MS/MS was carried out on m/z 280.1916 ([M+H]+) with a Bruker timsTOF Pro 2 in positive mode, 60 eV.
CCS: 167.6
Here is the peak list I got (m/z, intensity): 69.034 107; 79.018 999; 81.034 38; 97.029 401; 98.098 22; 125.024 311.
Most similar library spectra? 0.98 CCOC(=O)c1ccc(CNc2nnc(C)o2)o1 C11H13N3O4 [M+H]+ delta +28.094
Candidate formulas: C9H25N7OS (+0.7 ppm), C16H25NO3 (+3.2 ppm), C14H22FN5 (-5.7 ppm), C10H26N5O2P (+6.8 ppm); 10 CHNOPSFCl formulas within 10 ppm
Write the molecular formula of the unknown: C16H25NO3
functional_groups: carboxylic acid; tertiary amine; furan
Identify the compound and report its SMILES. CC(C)CC1CCCCCN1Cc1ccc(C(=O)O)o1
